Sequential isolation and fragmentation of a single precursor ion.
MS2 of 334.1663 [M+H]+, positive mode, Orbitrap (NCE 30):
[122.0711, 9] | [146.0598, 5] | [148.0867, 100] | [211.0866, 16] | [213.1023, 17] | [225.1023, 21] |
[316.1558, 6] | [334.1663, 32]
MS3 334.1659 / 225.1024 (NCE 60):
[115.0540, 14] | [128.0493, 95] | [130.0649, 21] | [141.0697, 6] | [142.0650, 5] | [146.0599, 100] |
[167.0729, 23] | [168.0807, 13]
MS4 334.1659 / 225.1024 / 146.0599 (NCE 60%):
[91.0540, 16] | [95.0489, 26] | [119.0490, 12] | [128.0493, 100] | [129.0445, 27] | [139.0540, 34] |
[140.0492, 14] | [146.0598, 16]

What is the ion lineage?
C19H20N5O+, minus C5H7N3 gives C14H13N2O+
Question: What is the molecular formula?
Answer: C19H19N5O
Question: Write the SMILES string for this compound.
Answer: Cc1ccc(N2CC(N(C)C(=O)c3nccc4ccccc34)C2)nn1
Question: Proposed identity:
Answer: N-methyl-N-[1-(6-methylpyridazin-3-yl)azetidin-3-yl]isoquinoline-1-carboxamide
